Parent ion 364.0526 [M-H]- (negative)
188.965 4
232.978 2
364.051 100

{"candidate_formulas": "C16H16ClN3O3S (-0.6 ppm), C9H19Cl2FN5O3P (+3.3 ppm), C10H11F3N7O3P (-3.9 ppm), C17H17ClNO4P (+4.1 ppm); 65 CHNOPSFCl formulas within 5 ppm", "formula": "C16H16ClN3O3S", "class": "Benzenoids > Benzene and substituted derivatives > Benzenesulfonamides", "groups": "amide, aniline nitrogen, sulfonamide, benzene ring, aryl chloride", "smiles": "c1(S(N)(=O)=O)cc(C(=O)NN2c3ccccc3CC2C)ccc1Cl", "name": "Indapamide", "instrument": "Orbitrap ID-X", "collision_energy": "NCE 20"}
